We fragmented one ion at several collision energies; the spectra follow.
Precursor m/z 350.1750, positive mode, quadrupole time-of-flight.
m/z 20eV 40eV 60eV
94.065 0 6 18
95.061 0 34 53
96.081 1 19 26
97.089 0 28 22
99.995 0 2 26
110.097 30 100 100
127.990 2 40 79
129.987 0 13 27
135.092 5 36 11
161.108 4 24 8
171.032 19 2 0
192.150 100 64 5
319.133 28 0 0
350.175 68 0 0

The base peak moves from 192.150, C11H18N3+, at the lowest energy to 110.097, C7H12N+, at the highest.
ADDUCT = [M+H]+
FRAGMENTS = 319.133 C16H20ClN4O+, 192.150 C11H18N3+, 171.032 C7H8ClN2O+, 161.108 C10H13N2+, 135.092 C8H11N2+, 127.990 C5H3ClNO+, 110.097 C7H12N+, 99.995 C4H3ClN+
FORMULA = C17H24ClN5O
SMILES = CN(CC1CCCN(C)C1c1ccnn1C)C(=O)c1cc(Cl)c[nH]1
